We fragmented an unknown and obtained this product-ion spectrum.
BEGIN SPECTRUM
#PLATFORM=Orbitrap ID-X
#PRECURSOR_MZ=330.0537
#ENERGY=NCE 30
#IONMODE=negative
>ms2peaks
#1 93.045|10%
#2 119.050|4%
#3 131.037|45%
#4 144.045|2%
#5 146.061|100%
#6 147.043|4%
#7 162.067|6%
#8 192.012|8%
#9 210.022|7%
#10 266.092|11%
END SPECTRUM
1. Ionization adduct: [M-H]-
2. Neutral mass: 331.0627
3. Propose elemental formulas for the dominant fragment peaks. 266.092 C15H12N3O2-; 210.022 C9H8NO3S-; 192.012 C9H6NO2S-; 162.067 C8H8N3O-; 147.043 C7H5N3O-; 146.061 C9H8NO-; 131.037 C8H5NO-; 93.045 C5H5N2-
4. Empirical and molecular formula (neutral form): C15H13N3O4S
5. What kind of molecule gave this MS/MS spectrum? Organoheterocyclic compounds > Benzothiazines
6. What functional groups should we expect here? amide; sulfonamide; benzene ring; pyridine
7. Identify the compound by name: piroxicam
8. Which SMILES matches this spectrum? n1ccccc1NC(=O)C1=C(O)c2ccccc2S(=O)(=O)N1C
